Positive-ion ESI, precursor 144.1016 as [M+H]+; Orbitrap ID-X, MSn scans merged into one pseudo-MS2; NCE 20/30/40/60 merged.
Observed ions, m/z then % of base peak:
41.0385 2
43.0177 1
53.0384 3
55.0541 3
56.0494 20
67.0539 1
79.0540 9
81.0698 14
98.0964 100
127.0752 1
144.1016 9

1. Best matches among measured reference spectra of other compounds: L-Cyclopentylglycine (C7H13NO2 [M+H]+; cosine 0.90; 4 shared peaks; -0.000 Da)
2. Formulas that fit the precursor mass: C7H13NO2 (-2.1 ppm)
3. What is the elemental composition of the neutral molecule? C7H13NO2
4. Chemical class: Carboxylic acids and derivatives
5. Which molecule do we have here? 1-Aminocyclohexanecarboxylic acid
6. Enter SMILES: NC1(C(=O)O)CCCCC1
